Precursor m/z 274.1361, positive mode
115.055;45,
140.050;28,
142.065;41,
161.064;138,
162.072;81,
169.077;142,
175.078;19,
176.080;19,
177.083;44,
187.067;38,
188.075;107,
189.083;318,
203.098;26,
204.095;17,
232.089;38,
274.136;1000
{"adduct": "[M+H]+", "formula": "C15H16FN3O", "fragments": "232.089 C12H11FN3O+; 189.083 C11H10FN2+; 188.075 C11H9FN2+; 187.067 C11H8FN2+; 177.083 C10H10FN2+; 162.072 C10H9FN+; 161.064 C10H8FN+; 142.065 C10H8N+", "smiles": "Cc1cc(N2CC(=O)NC(C)C2)c2cccc(F)c2n1", "instrument": "Bruker timsTOF Pro 2", "collision_energy": "20/40/60 eV combined"}
